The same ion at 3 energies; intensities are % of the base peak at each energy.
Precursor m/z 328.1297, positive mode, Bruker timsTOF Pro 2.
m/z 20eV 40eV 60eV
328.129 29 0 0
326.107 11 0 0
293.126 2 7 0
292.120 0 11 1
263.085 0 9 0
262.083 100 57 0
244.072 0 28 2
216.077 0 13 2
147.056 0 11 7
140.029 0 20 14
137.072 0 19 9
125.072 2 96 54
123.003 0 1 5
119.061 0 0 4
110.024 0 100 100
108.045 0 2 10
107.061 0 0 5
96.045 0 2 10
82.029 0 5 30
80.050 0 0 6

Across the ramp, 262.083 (C12H12N3O4+) is the base peak at the low end and 110.024 (C5H4NO2+) at the high end.
1. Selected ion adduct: [M+H]+
2. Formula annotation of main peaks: 262.083 C12H12N3O4+, 244.072 C12H10N3O3+, 216.077 C11H10N3O2+, 147.056 C8H7N2O+, 137.072 C7H9N2O+, 125.072 C6H9N2O+, 110.024 C5H4NO2+, 82.029 C4H4NO+
3. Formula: C17H17N3O4
4. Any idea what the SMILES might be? Cc1ccc(O)c(NC(=O)CN2C(=O)C3C4C=CC(C4)C3C2=O)n1
